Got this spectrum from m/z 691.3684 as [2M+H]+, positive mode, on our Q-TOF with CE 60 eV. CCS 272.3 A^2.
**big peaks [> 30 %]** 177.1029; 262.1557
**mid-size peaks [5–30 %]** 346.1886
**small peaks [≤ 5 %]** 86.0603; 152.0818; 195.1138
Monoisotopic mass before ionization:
345.1801
Based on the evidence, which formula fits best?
C17H23N5O3
Please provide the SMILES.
Cc1noc(C2CC(O)CN2C(=O)c2cc(C3CCCCC3)n[nH]2)n1
